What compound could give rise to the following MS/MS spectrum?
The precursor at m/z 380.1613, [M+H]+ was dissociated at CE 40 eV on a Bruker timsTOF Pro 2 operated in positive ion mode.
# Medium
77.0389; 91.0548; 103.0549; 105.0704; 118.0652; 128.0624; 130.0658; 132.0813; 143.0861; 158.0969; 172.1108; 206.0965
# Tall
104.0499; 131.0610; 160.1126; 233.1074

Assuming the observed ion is [M+H]+, M is 380.1613 - 1.0073 = 379.1540 Da.
Mass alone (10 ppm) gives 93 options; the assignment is C21H21N3O4, error +2.2 ppm, RDBE 13.
My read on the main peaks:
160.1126 C11H14N+, loss of C10H8N2O4
131.0610 C8H7N2+, loss of C13H15NO4
130.0658 C9H8N+, loss of C12H14N2O4
105.0704 C8H9+, loss of C13H13N3O4
104.0499 C7H6N+, loss of C14H16N2O4
Fragment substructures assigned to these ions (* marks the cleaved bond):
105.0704 *CC(*)c1ccccc1
The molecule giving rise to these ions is CC1CN(C(=O)Cn2nc(-c3ccccc3)oc2=O)CC(c2ccccc2)O1 (C21H21N3O4).
